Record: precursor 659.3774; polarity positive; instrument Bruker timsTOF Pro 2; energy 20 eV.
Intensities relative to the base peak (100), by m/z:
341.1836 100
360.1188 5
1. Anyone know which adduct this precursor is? [2M+Na]+
2. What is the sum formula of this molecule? C18H26N2O3
3. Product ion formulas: 341.1836 C18H26N2NaO3+
